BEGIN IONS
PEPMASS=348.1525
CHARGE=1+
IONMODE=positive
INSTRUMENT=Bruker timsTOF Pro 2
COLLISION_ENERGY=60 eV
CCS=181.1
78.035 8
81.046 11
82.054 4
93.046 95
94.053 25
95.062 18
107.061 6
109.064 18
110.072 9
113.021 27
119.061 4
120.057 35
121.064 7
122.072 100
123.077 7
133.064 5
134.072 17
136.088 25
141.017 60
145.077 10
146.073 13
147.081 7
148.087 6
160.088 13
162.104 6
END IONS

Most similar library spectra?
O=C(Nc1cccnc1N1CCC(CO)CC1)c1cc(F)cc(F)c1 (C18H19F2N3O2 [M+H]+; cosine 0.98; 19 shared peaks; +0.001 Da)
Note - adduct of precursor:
[M+H]+
Monoisotopic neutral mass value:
347.1445
Suggest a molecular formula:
C18H19F2N3O2
Top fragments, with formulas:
148.087 C8H10N3+, 141.017 C7H3F2O+, 113.021 C6H3F2+
Proposed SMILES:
Fc1ccc(F)c(C(=O)Nc2cccnc2N2CCC(CO)CC2)c1
Molecule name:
2,5-difluoro-N-{2-[4-(hydroxymethyl)piperidin-1-yl]pyridin-3-yl}benzamide
